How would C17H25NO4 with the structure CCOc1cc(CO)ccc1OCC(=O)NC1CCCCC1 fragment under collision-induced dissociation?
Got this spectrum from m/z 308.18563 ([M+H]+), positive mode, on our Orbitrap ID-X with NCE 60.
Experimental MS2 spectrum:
peak_mz: 123.04377 137.05953 55.05400 95.04882 151.07524 60.04413 122.03594 135.04382 107.04883 83.08517 58.02850 152.04672 121.06460 111.04379 93.03319 93.06958 79.05391 91.05391 81.06953 166.06239
RA: 1.000 0.915 0.780 0.667 0.603 0.576 0.418 0.406 0.331 0.312 0.288 0.273 0.231 0.185 0.171 0.153 0.129 0.125 0.122 0.117
